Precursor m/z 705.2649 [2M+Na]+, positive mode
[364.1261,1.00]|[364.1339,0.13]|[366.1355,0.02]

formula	C18H19N3O4
instrument	Bruker timsTOF Pro 2
collision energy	40 eV
ccs	260.0
